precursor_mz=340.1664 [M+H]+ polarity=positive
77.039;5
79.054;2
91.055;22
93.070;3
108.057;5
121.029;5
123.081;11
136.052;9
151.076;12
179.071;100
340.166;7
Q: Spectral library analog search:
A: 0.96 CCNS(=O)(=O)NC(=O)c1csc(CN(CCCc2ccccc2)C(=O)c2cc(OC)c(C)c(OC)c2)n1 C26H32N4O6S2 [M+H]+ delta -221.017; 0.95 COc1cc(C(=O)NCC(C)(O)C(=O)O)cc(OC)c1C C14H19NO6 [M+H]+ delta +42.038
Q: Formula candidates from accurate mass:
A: C19H21N3O3 (+2.5 ppm), C12H18FN9O2 (+7.0 ppm), C16H22F5NO (-8.9 ppm), C12H26N3O6P (+9.4 ppm); 44 CHNOPSFCl formulas within 10 ppm
Q: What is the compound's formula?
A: C19H21N3O3
Q: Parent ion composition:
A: C19H22N3O3+
Q: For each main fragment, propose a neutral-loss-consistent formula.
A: 179.071 C10H11O3+, 151.076 C9H11O2+, 123.081 C8H11O+, 91.055 C7H7+, 77.039 C6H5+
Q: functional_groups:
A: amide; methoxy; nitrile; benzene ring; pyridine
Q: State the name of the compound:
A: N-(2-cyanoethyl)-3,5-dimethoxy-4-methyl-N-[(pyridin-2-yl)methyl]benzamide
Q: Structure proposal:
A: COc1cc(C(=O)N(CCC#N)Cc2ccccn2)cc(OC)c1C
Q: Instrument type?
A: Bruker timsTOF Pro 2
Q: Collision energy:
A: stepped 20/40/60 eV
Q: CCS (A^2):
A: 183.2
